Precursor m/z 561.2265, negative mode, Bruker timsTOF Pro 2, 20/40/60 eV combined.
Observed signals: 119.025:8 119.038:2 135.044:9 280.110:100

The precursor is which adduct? [2M-H]-
Neutral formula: C16H15N3O2
Annotation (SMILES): Oc1cccc(C2CN(c3ccc(C#N)nc3)CCO2)c1
Compound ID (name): 5-[2-(3-hydroxyphenyl)morpholin-4-yl]pyridine-2-carbonitrile
